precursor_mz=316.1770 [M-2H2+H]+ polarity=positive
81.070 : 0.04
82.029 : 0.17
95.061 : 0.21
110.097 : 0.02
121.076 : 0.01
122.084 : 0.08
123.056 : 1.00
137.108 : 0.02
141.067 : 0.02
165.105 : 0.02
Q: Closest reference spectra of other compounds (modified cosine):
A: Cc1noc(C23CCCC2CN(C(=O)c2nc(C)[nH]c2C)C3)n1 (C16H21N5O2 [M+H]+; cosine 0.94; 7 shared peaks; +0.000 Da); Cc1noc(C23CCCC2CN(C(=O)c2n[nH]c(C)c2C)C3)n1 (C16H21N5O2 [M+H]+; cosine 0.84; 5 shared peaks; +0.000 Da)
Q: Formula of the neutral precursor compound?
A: C16H25N5O2
Q: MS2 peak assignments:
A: 123.056 C6H7N2O+; 95.061 C5H7N2+; 82.029 C4H4NO+
Q: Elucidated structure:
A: C1CC(CNCc2c[nH]nc2C(C)(C)C)OC1c1nc(C)no1
Q: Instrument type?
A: Bruker timsTOF Pro 2
Q: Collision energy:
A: 60 eV
Q: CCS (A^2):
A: 174.2
